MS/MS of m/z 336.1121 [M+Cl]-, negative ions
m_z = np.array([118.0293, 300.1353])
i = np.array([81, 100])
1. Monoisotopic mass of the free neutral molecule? 301.1426
2. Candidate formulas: C16H19N3O3 (+0.2 ppm), C14H21F2N3S (+0.9 ppm), C13H20FN3O4 (-3.6 ppm); 14 CHNOPSFCl formulas within 5 ppm
3. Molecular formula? C16H19N3O3
4. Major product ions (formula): 300.1353 C16H18N3O3-
5. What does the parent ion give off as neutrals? ClH (hydrogen chloride) to 300.1353
6. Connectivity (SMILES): CC1(C)CC(NC(=O)c2cc(-c3ccccc3O)n[nH]2)CO1
7. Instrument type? Orbitrap ID-X
8. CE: merged NCE 15/20/60
